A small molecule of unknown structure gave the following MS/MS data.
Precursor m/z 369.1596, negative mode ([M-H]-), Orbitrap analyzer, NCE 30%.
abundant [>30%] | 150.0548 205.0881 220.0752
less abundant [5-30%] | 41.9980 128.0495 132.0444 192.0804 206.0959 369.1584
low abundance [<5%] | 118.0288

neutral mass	370.1681
formula	C24H22N2O2
class	Organoheterocyclic compounds > Indoles and derivatives
groups	amide, methoxy, benzene ring, indole
smiles	COc1ccc(C(=O)NCC(c2ccccc2)c2c[nH]c3ccccc23)cc1
